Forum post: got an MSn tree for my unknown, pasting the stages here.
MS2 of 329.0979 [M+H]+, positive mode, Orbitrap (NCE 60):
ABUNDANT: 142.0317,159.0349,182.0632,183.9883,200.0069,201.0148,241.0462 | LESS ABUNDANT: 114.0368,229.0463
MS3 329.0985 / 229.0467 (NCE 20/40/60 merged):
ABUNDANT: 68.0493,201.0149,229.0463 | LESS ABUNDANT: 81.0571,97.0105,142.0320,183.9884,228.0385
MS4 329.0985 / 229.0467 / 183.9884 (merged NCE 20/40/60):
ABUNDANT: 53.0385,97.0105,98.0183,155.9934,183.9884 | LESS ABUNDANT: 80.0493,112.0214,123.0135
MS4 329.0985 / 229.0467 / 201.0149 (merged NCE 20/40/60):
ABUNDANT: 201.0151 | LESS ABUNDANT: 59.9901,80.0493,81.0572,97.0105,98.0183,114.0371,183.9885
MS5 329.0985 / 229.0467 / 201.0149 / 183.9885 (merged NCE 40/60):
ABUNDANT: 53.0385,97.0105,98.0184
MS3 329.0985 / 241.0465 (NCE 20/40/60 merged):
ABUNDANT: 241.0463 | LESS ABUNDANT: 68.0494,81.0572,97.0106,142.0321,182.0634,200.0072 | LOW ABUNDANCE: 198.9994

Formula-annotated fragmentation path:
C14H21N2O3S2+, minus C5H8O2 gives C9H13N2OS2+, minus C2H7N gives C7H6NOS2+
C14H21N2O3S2+, minus C5H8O2 gives C9H13N2OS2+, minus C2H4 gives C7H9N2OS2+, minus H3N gives C7H6NOS2+
C14H21N2O3S2+, minus C4H8O2 gives C10H13N2OS2+
Question: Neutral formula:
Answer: C14H20N2O3S2
Question: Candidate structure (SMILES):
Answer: CCC(Sc1nc2c(c(=O)n1CC)SC(C)C2)C(=O)OC
